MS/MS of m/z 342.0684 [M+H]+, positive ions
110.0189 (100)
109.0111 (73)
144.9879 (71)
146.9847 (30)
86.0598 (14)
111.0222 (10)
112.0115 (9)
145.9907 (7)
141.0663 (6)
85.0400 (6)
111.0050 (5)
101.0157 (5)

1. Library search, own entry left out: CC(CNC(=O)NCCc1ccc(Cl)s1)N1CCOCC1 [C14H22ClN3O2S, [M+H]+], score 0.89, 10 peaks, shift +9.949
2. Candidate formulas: C11H17ClFN3O4S (-0.3 ppm), C14H16ClN3O3S (+3.0 ppm), C15H14F2NO4P (-5.1 ppm); 104 CHNOPSFCl formulas within 10 ppm
3. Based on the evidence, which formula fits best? C14H16ClN3O3S
4. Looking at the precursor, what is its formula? C14H17ClN3O3S+
5. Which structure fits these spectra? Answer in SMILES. Cc1nnc(C2CN(C(=O)C(C)c3ccc(Cl)s3)CCO2)o1
6. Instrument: Bruker timsTOF Pro 2
7. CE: 60 eV
8. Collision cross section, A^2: 166.9
